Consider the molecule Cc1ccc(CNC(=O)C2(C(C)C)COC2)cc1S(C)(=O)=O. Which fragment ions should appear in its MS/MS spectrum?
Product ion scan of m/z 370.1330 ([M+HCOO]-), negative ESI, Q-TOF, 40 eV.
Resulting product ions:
mass | RA | ion
:--- | :--- | :---
78.9852 | 0.05 | CH3O2S-
82.0639 | 0.02 | C5H8N-
83.0502 | 0.13 | C5H7O-
112.0761 | 0.32 | C6H10NO-
117.0703 | 0.04 | 
142.0865 | 1.00 | C7H12NO2-
169.0314 | 0.02 | C8H9O2S-
181.0324 | 0.06 | C9H9O2S-
196.0429 | 0.03 | C9H10NO2S-
205.0518 | 0.03 | 
245.1385 | 0.03 | 
251.1109 | 0.03 | 
324.1290 | 0.50 | 
